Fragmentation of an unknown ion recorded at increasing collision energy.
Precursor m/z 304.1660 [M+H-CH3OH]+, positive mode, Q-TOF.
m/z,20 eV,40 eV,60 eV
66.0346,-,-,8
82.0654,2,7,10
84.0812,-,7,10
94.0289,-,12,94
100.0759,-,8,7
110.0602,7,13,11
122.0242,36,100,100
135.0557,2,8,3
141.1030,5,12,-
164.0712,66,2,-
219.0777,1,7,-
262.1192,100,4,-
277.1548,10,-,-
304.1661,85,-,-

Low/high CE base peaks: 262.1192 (C13H16N3O3+) / 122.0242 (C6H4NO2+).
Q: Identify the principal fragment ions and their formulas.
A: 277.1548 C15H21N2O3+; 262.1192 C13H16N3O3+; 164.0712 C9H10NO2+; 141.1030 C7H13N2O+; 122.0242 C6H4NO2+; 110.0602 C6H8NO+; 94.0289 C5H4NO+; 84.0812 C5H10N+
Q: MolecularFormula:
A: C17H25N3O4
Q: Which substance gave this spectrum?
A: 2-(methoxymethyl)-N-methyl-1-[2-(propan-2-yloxy)pyridine-3-carbonyl]pyrrolidine-2-carboxamide
Q: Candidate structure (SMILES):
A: CNC(=O)C1(COC)CCCN1C(=O)c1cccnc1OC(C)C
